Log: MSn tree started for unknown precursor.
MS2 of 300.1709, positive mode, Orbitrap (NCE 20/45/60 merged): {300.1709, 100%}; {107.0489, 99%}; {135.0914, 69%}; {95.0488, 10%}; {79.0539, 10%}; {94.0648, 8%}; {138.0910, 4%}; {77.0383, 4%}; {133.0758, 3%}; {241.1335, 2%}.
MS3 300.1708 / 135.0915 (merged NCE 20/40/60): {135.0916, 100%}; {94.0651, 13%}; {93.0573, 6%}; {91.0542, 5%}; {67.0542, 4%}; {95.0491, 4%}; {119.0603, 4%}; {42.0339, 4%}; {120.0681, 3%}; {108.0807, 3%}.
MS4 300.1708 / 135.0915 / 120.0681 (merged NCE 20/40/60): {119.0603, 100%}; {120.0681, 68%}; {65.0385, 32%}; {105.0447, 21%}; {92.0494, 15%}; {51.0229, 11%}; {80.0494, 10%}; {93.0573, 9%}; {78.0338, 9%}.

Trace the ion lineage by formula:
C17H22N3O2+, minus C9H11NO2 gives C8H11N2+, minus CH3 gives C7H8N2+
Precursor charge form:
[M+H]+
What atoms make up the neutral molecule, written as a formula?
C17H21N3O2
Q: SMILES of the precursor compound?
c1(CN(C)C(=O)C2CCc3cnn(C)c3C2)cccc(O)c1
